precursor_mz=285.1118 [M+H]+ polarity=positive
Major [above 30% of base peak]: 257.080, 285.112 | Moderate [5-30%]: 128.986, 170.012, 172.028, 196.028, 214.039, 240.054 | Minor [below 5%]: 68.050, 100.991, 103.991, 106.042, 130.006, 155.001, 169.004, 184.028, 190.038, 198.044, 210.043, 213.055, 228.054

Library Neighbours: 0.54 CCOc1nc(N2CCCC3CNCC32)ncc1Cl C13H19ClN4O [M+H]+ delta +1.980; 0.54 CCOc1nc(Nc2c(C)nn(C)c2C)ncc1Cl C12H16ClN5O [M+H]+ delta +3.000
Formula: C12H17ClN4O2
Fragments: 257.080 C10H14ClN4O2+, 240.054 C10H11ClN3O2+, 214.039 C8H9ClN3O2+, 196.028 C8H7ClN3O+, 184.028 C7H7ClN3O+, 172.028 C6H7ClN3O+, 170.012 C6H5ClN3O+, 128.986 C4H2ClN2O+
Smiles: CCOc1nc(N2CCOC3CNCC32)ncc1Cl
Name: rac-2-[(4aR,7aS)-octahydropyrrolo[3,4-b][1,4]oxazin-4-yl]-5-chloro-4-ethoxypyrimidine
Instrument: Bruker timsTOF Pro 2
Collision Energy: stepped 20/40/60 eV
Ccs: 162.8
